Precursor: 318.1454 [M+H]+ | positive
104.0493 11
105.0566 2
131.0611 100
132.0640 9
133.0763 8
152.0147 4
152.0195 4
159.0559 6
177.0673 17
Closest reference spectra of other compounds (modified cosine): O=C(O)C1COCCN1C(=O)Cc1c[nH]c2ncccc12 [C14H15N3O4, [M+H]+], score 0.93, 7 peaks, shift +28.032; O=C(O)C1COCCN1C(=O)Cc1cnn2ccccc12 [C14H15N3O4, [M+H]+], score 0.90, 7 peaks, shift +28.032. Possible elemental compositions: C16H25ClFNS (+0.3 ppm), C16H19N3O4 (+1.8 ppm), C12H26F2NO2PS (-2.7 ppm), C9H24N3O7P (+9.3 ppm); 41 CHNOPSFCl formulas within 10 ppm. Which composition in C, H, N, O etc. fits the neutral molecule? C16H19N3O4. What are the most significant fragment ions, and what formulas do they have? 133.0763 C8H9N2+; 131.0611 C8H7N2+; 104.0493 C7H6N+. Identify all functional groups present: carboxylic acid, amide, pyridine, pyrazole. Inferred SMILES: O=C(O)CN(C(=O)Cc1cnn2ccccc12)C1CCOCC1. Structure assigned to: 2-[N-(oxan-4-yl)-2-{pyrazolo[1,5-a]pyridin-3-yl}acetamido]acetic acid. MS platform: Bruker timsTOF Pro 2. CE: 40 eV. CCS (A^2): 176.6.
